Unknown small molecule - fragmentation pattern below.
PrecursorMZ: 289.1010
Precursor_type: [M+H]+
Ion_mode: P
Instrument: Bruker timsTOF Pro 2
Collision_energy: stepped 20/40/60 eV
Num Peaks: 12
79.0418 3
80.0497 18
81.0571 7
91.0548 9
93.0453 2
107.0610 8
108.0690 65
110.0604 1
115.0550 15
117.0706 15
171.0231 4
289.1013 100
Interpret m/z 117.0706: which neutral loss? C6H8N2O2S. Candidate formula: C15H16N2O2S. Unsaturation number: 9. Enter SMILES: Cc1cnccc1NS(=O)(=O)c1ccc2c(c1)CCC2.
